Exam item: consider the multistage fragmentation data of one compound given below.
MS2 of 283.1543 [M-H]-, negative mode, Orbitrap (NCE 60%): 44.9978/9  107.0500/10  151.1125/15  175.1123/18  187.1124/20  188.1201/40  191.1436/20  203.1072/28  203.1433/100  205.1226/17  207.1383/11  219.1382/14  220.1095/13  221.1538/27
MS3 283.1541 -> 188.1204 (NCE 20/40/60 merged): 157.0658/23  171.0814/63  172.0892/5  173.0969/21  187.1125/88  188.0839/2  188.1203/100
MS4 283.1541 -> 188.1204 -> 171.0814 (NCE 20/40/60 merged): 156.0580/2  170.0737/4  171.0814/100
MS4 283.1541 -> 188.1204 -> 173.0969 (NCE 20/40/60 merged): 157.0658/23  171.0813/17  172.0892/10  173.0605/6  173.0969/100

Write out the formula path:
C15H23O5- -(C2H7O4)-> C13H16O- -(CH5)-> C12H11O-
C15H23O5- -(C2H7O4)-> C13H16O- -(CH3)-> C12H13O-
Question: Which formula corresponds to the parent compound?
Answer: C15H24O5
Question: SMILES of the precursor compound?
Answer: CC1(C)CCCC2(C)C1C(O)C=C(CO)C2(O)C(=O)O
